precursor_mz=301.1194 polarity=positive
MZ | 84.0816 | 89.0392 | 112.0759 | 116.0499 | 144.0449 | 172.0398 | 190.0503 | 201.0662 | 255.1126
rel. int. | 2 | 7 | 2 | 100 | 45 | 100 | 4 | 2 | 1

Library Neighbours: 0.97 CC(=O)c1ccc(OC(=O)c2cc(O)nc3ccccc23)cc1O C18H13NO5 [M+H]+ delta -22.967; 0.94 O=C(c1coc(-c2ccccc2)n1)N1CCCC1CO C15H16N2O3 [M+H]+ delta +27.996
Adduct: [M+H]+
Candidate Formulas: C17H12N6 (-0.7 ppm), C16H16N2O4 (+3.7 ppm), C13H20ClF3O2 (+5.8 ppm); 42 CHNOPSFCl formulas within 10 ppm
Formula: C16H16N2O4
Precursor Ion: C16H17N2O4+
Fragments: 190.0503 C10H8NO3+, 172.0398 C10H6NO2+, 144.0449 C9H6NO+, 116.0499 C8H6N+
Smiles: O=C(O)C1CCN(C(=O)c2coc(-c3ccccc3)n2)CC1
Name: 1-(2-phenyl-1,3-oxazole-4-carbonyl)piperidine-4-carboxylic acid
Instrument: Bruker timsTOF Pro 2
Collision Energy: 40 eV
Ccs: 168.7
